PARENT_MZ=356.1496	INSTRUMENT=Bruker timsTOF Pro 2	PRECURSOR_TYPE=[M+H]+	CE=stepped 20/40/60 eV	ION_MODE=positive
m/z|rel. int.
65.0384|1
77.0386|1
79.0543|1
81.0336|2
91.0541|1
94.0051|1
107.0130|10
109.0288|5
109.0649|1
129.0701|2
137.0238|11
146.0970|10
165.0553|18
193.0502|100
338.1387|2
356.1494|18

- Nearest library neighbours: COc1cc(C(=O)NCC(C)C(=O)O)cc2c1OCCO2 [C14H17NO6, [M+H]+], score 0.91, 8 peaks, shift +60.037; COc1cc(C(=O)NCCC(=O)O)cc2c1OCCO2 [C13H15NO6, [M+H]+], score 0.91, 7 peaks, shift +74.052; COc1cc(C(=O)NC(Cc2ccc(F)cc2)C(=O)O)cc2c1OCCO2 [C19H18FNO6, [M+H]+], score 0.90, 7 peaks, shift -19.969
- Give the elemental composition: C20H21NO5
- MS2 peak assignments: 193.0502 C10H9O4+, 165.0553 C9H9O3+, 146.0970 C10H12N+, 137.0238 C7H5O3+, 107.0130 C6H3O2+
- Functional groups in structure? amide, alcohol, methoxy, benzene ring
- Structure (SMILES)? O=C(c1cc(OC)c2c(c1)OCCO2)N1CCc2ccccc2C1CO
